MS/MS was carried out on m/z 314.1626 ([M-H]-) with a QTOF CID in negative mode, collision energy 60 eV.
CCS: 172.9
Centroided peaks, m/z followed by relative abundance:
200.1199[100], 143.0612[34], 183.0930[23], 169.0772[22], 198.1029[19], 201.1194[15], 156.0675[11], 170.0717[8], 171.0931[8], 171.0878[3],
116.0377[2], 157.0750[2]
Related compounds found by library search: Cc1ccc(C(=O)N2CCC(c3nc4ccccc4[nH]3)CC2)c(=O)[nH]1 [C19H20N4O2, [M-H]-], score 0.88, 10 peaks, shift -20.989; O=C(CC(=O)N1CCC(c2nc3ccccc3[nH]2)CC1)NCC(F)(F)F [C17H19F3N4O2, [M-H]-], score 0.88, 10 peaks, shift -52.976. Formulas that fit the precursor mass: C16H21N5O2 (+1.1 ppm), C10H27Cl2N7 (-2.0 ppm), C12H27ClFN3O3 (-8.3 ppm); 24 CHNOPSFCl formulas within 10 ppm. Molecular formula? C16H21N5O2. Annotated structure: NC(=O)NCCC(=O)N1CCC(c2nc3ccccc3[nH]2)CC1.
